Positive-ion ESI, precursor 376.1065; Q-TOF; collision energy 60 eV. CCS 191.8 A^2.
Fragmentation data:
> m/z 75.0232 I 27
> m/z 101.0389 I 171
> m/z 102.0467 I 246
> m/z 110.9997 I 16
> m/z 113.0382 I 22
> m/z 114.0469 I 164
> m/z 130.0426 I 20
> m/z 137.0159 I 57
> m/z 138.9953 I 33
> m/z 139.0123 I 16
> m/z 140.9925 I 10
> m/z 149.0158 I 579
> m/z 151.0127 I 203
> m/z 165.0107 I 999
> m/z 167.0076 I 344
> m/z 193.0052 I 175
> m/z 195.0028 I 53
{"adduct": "[M+H]+", "neutral_mass": "375.0986", "formula": "C18H18ClN3O4", "smiles": "COC1CC(c2nnc(C)o2)N(C(=O)C2=Cc3cc(Cl)ccc3OC2)C1"}
